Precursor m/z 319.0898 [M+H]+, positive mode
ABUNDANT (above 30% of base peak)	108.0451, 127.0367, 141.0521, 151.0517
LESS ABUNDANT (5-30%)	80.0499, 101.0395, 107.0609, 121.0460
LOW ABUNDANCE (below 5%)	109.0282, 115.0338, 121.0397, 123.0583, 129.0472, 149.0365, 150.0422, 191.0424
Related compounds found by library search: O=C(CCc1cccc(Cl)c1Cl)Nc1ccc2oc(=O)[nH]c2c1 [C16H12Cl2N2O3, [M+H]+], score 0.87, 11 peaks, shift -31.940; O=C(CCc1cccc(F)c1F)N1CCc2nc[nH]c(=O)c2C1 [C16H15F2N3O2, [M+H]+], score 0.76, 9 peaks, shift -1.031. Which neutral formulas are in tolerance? C10H20ClFN2O4S (+2.8 ppm), C16H12F2N2O3 (+2.9 ppm), C9H23N2O4PS2 (-3.7 ppm); 76 CHNOPSFCl formulas within 10 ppm. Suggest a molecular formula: C16H12F2N2O3. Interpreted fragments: 141.0521 C8H7F2+; 127.0367 C7H5F2+; 107.0609 C6H7N2+. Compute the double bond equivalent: 11. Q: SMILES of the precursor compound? O=C(CCc1ccc(F)c(F)c1)Nc1ccc2oc(=O)[nH]c2c1. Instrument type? Bruker timsTOF Pro 2. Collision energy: 40 eV. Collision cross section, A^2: 173.9.
